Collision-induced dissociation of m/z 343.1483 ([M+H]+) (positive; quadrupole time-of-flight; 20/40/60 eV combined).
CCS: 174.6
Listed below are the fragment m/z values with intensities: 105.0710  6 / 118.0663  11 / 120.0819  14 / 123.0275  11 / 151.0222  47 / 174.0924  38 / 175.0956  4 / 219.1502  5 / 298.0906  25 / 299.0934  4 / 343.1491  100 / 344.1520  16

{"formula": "C19H22N2O2S", "smiles": "CN(C)Cc1ccccc1CNC(=O)C1CSc2ccccc2O1"}
